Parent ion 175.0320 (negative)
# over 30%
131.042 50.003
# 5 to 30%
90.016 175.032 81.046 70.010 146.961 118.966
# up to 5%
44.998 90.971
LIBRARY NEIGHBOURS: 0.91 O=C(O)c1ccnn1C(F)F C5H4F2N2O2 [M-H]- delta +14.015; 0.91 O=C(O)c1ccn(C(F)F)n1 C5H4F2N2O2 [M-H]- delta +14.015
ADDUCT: [M-H]-
NEUTRAL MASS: 176.0397
FORMULA: C6H6F2N2O2
SMILES: Cc1cc(C(=O)O)n(C(F)F)n1
INSTRUMENT: Orbitrap ID-X, MSn scans merged into one pseudo-MS2
COLLISION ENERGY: stepped or merged NCE 15/20/40/60
